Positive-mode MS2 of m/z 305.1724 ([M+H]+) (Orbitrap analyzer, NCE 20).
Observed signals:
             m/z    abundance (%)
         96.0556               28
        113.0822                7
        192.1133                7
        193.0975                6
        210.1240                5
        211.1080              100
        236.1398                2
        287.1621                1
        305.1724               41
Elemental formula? C14H20N6O2. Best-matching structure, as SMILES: Cc1nc(C(C)(C)C)[nH]c(=O)c1C(=O)NC(C)c1ncn[nH]1.
